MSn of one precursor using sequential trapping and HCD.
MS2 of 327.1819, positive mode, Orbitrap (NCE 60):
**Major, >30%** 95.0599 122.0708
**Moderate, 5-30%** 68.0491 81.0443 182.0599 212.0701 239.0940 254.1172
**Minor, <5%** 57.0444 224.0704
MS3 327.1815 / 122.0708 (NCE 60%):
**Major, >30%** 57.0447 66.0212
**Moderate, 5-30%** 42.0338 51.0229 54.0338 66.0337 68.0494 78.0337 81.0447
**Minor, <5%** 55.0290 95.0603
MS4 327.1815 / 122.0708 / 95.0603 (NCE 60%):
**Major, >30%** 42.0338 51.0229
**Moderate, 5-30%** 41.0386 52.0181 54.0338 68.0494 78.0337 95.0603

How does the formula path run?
C18H23N4O2+, minus C12H15NO2 gives C6H8N3+, minus CHN gives C5H7N2+
1. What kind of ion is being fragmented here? [M+H]+
2. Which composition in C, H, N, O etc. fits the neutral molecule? C18H22N4O2
3. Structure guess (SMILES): CNc1nc(C)cc(C(=O)N2CCCCc3c(OC)cccc32)n1
